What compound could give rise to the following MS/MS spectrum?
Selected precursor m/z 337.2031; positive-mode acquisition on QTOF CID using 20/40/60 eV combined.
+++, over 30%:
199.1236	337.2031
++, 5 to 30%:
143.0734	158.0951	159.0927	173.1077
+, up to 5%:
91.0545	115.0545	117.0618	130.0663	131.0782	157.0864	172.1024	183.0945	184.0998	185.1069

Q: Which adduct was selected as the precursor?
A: [M+H]+
Q: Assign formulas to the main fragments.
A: 199.1236 C13H15N2+, 185.1069 C12H13N2+, 184.0998 C12H12N2+, 173.1077 C11H13N2+, 159.0927 C10H11N2+
Q: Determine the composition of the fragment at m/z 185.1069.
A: C12H13N2+
Q: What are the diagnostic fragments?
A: 91.0545 = benzyl/tropylium
Q: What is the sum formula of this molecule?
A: C20H24N4O
Q: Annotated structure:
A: Cc1cc(C)n(-c2ccc(C(C)NC(=O)C3(C#N)CCCC3)cc2)n1
